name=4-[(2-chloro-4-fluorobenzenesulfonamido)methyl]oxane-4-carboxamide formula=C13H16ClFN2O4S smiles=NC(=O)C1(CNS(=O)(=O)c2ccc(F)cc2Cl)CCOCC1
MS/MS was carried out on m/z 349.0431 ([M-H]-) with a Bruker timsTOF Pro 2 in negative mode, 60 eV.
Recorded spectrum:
(77.966 100)(NO2S-)  (83.051 8)(C5H7O-)  (95.030 12)(C6H4F-)  (97.018 4)  (98.061 50)(C5H8NO-)  (104.014 6)  (108.025 16)  (108.046 49)(C6H6NO-)  (110.062 59)(C6H8NO-)  (124.020 4)  (126.056 61)(C6H8NO2-)  (128.072 32)(C6H10NO2-)  (128.991 9)(C6H3ClF-)  (144.003 16)  (158.993 4)(C6H4FO2S-)  (171.988 26)(C6H3FNO2S-)  (174.003 4)(C6H5FNO2S-)  (207.964 46)(C6H4ClFNO2S-)
